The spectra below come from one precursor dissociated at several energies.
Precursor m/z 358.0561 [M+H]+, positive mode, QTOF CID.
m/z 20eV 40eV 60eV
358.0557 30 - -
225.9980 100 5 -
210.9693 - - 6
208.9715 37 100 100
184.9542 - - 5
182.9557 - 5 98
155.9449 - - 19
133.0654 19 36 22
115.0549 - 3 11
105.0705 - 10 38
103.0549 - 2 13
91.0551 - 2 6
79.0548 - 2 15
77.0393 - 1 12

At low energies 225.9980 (C8H9BrN3+) dominates the spectrum; 208.9715 (C8H6BrN2+) does so at high energies.
1. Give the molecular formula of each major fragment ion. 225.9980 C8H9BrN3+; 208.9715 C8H6BrN2+; 133.0654 C9H9O+; 115.0549 C9H7+; 105.0705 C8H9+; 103.0549 C8H7+; 79.0548 C6H7+; 77.0393 C6H5+
2. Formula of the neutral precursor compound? C17H16BrN3O
3. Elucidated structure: c1(CNC2c3ccccc3CC2O)cn2ccc(Br)cc2n1
